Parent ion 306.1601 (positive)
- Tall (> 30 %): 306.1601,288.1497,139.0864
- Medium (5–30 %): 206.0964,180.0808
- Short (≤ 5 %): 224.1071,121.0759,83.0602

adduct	[M+H]+
formula	C19H19N3O
rdbe	12
smiles	Cc1ccn(CC(O)Cn2c3ccccc3c3ccccc32)n1
instrument	Orbitrap ID-X
collision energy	NCE 20%
